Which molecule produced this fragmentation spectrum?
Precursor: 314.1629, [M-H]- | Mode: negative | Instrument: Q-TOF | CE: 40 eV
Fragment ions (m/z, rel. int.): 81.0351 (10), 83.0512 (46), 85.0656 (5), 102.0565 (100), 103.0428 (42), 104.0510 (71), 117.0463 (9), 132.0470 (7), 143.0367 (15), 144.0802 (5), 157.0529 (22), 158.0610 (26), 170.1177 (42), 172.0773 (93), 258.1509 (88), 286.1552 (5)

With [M-H]- as the ion type, we get M = 314.1629 + 1.0073 = 315.1702.
Against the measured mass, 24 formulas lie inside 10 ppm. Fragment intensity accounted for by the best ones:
C13H22FN5O3 -1.6 ppm, 72%
C16H21N5O2 +2.1 ppm, 100%
C11H21F4N5O +6.2 ppm, 78%
C15H25NO6 +6.3 ppm, 69%
Scoring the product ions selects C16H21N5O2 (mass error +2.1 ppm, RDBE 9).
Main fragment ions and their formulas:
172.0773 C11H10NO-, loss of C5H10N4O
158.0610 C10H8NO-, loss of C6H12N4O
143.0367 C7H3N4-, loss of C9H17NO2
104.0510 C7H6N-, loss of C9H14N4O2
103.0428 C7H5N-, loss of C9H15N4O2
102.0565 C4H8NO2-, loss of C12H12N4
85.0656 C5H9O-, loss of C11H11N5O
83.0512 C5H7O-, loss of C11H13N5O
81.0351 C5H5O-, loss of C11H15N5O
The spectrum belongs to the C16H21N5O2 compound CCC(OC1CCCC1)C(=O)Nc1ccc(-c2nnn[nH]2)cc1.
Be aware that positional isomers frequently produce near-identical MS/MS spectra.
